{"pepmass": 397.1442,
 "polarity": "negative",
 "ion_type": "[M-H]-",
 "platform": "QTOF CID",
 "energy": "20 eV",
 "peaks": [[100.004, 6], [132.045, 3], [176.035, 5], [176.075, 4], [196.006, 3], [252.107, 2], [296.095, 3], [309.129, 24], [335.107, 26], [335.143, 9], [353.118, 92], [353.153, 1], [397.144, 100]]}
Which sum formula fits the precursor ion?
C18H25N2O6S-
Anyone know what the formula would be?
C18H26N2O6S
Structural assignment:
N(C)(C1CCCCC1)S(=O)(=O)c1cccc(C(=O)NC(C(=O)O)C(C)O)c1
What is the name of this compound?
2-({3-[cyclohexyl(methyl)sulfamoyl]phenyl}formamido)-3-hydroxybutanoic acid
